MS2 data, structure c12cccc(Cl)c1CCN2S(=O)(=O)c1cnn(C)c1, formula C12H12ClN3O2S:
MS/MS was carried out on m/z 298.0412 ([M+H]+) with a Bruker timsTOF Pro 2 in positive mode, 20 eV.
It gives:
mz_values: [82.054, 147.023, 152.027, 153.035, 298.042]
intensity_values: [12, 32, 17, 50, 100]
CCS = 166.9
